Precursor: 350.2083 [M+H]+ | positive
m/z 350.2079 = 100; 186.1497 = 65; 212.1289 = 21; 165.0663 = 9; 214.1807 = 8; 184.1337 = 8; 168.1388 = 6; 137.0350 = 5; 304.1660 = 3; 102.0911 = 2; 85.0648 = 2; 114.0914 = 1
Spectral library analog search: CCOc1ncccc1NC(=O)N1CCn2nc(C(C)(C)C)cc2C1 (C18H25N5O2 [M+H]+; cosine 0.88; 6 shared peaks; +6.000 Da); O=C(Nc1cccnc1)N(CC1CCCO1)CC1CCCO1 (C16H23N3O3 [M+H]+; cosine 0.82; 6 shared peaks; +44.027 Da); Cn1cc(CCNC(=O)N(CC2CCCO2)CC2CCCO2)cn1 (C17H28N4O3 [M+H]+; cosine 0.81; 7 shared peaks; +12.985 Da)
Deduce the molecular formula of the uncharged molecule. C18H27N3O4
Parent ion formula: C18H28N3O4+
What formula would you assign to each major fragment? 212.1289 C11H18NO3+; 186.1497 C10H20NO2+; 184.1337 C10H18NO2+; 168.1388 C10H18NO+; 165.0663 C8H9N2O2+
Canonical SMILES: CCOc1ncccc1NC(=O)N(CC1CCCO1)CC1CCCO1
Instrument: Bruker timsTOF Pro 2
Which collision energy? 20 eV
CCS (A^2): 186.0
